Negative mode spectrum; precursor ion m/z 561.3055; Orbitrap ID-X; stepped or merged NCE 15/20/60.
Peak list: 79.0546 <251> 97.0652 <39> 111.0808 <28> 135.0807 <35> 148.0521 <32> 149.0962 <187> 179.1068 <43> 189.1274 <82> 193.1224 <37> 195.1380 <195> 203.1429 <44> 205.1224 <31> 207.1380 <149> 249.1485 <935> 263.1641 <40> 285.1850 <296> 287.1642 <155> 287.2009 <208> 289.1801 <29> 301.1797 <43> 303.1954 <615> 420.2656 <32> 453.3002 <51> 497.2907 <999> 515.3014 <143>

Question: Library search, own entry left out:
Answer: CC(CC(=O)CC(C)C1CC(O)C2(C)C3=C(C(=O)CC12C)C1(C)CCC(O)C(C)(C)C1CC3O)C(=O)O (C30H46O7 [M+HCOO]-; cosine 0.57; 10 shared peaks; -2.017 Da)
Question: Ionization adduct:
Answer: [M+HCOO]-
Question: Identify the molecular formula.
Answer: C30H44O7
Question: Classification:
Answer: Lipids and lipid-like molecules > Prenol lipids
Question: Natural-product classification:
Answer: Terpenoids / Triterpenoids
Question: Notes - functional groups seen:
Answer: carboxylic acid; ketone; alcohol; steroid-type tetracycle
Question: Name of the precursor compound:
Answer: Ganoderic acid B
Question: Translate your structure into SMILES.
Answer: OC1CC2C(C)(CCC(O)C2(C)C)C2=C1C1(C)C(=O)CC(C(C)CC(=O)CC(C)C(=O)O)C1(C)CC2=O
Question: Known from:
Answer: Ganoderma lucidum, Ganoderma sinense
